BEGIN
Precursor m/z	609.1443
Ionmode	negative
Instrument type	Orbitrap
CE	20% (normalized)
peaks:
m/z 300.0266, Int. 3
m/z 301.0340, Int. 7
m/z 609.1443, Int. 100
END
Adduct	[M-H]-
Neutral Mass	610.1534
Candidate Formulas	C28H29Cl2N8O2P (-2.0 ppm), C27H30O16 (-3.0 ppm), C28H28ClN6O6P (+3.2 ppm), C46H23Cl (+4.5 ppm); 510 CHNOPSFCl formulas within 5 ppm
Formula	C27H30O16
Fragments	301.0340 C15H9O7-
Class	Flavonoids / Flavonoid glycosides
Groups	phenol; alcohol; glycoside; benzene ring
Smiles	CC1OC(OCC2OC(Oc3c(-c4ccc(O)c(O)c4)oc4cc(O)cc(O)c4c3=O)C(O)C(O)C2O)C(O)C(O)C1O
Name	RUTIN
